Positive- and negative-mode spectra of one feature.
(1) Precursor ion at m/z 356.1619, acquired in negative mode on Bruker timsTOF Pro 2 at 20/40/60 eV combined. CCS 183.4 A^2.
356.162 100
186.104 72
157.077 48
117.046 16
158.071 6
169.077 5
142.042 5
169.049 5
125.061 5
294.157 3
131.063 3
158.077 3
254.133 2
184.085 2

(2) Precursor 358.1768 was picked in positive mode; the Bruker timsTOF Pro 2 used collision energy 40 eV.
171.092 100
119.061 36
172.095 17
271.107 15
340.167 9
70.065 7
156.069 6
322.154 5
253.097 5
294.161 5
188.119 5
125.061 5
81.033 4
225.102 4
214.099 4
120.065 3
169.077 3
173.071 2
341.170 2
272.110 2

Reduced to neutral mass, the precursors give 357.1692 from 356.1619 as [M-H]-, 357.1695 from 358.1768 as [M+H]+.
Formula: C19H23N3O4
Fragments: from the [M+H]+ precursor, 340.167 C19H22N3O3+; 271.107 C15H15N2O3+; 171.092 C11H11N2+; 119.061 C7H7N2+; 70.065 C4H8N+
Smiles: O=C(O)CCC1CC(C(=O)N2CCCC2c2nc3ccccc3[nH]2)CO1
